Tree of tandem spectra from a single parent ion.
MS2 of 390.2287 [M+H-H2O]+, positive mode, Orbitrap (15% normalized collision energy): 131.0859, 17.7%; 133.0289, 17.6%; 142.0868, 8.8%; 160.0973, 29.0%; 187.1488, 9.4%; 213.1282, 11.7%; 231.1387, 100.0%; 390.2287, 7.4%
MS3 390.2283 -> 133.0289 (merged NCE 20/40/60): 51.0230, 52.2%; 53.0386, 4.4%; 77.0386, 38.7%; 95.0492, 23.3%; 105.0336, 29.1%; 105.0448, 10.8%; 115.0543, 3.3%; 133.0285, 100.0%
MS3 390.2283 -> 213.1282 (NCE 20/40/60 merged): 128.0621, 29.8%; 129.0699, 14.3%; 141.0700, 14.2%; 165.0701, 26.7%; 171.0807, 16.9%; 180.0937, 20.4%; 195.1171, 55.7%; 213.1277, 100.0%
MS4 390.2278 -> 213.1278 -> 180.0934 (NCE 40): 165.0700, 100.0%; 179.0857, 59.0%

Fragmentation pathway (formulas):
C22H32NO5+ -(C14H27NO3)-> C8H5O2+
C22H32NO5+ -(C7H15NO4)-> C15H17O+ -(CH5O)-> C14H12+
{"formula": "C22H33NO6", "smiles": "CC(=O)NC(C(=O)OC1CCC(C)(C)C2CC=C3C(=O)OCC3(O)C12C)C(C)C", "name": "Berkedrimane B"}
